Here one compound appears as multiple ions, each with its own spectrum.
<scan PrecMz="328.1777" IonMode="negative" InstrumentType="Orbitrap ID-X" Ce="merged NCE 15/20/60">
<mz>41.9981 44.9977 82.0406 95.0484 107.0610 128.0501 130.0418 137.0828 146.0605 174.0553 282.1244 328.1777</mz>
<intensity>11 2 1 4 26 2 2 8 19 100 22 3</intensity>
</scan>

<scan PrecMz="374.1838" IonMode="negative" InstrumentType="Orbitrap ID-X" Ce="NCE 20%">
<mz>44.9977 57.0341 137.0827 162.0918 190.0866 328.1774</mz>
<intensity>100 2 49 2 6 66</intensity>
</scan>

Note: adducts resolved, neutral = 329.1850 from 328.1777 as [M-H]-, 329.1856 from 374.1838 as [M+HCOO]-.
Top-ranked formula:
C17H23N5O2
Annotated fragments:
from the [M-H]- precursor, 174.0553 C10H8NO2-; 146.0605 C9H8NO-; 137.0828 C6H9N4-; 107.0610 C6H7N2-; 41.9981 CNO-
Can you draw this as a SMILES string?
Cc1nc2n(n1)CCN(C(=O)NCc1ccc(C(C)(C)O)cc1)C2
